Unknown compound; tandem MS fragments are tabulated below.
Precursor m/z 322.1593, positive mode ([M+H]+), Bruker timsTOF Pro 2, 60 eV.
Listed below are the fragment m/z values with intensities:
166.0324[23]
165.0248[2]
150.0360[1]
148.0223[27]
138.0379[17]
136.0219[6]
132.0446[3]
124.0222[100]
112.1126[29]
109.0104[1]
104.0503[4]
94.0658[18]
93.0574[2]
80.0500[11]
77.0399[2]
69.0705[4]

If [M+H]+ is correct, the neutral compound is 322.1593 - 1.0073 = 321.1520 Da.
Formula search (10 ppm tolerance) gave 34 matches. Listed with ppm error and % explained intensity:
C16H23N3O2S +2.9 ppm, 99%
C9H20FN9OS +7.7 ppm, 87%
C21H23NS -9.6 ppm, 87%
Checked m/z 166.0324 again - fits C8H8NOS+ under C16H23N3O2S, nothing fits under C21H23NS.
Formula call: C16H23N3O2S | +2.9 ppm | RDBE 7
Going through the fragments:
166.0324 C8H8NOS+, loss of C8H16N2O
148.0223 C8H6NS+, loss of C8H18N2O2
124.0222 C6H6NS+, loss of C10H18N2O2
112.1126 C7H14N+, loss of C9H10N2O2S
94.0658 C6H8N+, loss of C10H16N2O2S
Confirmed: CN(CC(=O)Nc1ccccc1SCC(N)=O)C1CCCC1 (C16H23N3O2S).
